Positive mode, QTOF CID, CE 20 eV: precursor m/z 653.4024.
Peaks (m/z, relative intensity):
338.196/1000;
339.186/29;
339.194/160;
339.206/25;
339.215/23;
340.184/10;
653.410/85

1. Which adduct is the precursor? [2M+Na]+
2. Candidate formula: C17H25N5O
